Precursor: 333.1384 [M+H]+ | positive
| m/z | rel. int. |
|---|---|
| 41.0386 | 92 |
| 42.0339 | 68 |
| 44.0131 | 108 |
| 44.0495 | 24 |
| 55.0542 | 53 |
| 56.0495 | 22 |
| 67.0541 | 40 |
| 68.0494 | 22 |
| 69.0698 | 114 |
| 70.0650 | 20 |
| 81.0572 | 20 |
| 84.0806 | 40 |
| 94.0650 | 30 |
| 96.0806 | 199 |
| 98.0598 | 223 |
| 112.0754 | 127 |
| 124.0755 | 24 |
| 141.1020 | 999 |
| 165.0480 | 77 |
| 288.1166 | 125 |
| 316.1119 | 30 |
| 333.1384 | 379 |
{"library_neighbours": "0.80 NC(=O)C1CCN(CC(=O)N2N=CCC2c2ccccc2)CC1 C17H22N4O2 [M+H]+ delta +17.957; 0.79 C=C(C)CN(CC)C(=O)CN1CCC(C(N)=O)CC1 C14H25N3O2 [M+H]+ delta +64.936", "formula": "C16H20N4O2S", "precursor_ion": "C16H21N4O2S+", "fragments": "141.1020 C7H13N2O+; 98.0598 C5H8NO+; 96.0806 C6H10N+", "groups": "amide, tertiary amine, benzene ring, piperidine, thiazole", "smiles": "Cc1ccc2nc(NC(=O)CN3CCC(C(N)=O)CC3)sc2c1", "instrument": "Orbitrap ID-X, MSn scans merged into one pseudo-MS2", "collision_energy": "merged NCE 20/30/40/60"}
